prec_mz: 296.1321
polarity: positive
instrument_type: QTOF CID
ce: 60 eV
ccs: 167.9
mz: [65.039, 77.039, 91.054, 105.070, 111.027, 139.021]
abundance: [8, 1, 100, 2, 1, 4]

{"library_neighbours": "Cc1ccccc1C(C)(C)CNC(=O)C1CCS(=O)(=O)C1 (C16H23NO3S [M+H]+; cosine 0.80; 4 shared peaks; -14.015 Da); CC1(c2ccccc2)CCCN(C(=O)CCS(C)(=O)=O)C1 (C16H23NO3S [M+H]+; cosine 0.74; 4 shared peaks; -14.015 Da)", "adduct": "[M+H]+", "formula": "C15H21NO3S", "smiles": "Cc1ccc(S(=O)(=O)CC(C)NC(=O)CC2CC2)cc1"}
